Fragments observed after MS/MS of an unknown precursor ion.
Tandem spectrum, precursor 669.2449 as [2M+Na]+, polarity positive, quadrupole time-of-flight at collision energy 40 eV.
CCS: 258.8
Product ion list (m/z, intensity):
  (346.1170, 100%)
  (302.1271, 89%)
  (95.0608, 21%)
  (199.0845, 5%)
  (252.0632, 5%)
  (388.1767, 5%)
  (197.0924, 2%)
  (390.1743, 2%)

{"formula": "C18H17N3O3", "smiles": "Cn1cc(COC(=O)c2nc(-c3ccccc3)oc2C2CC2)cn1"}
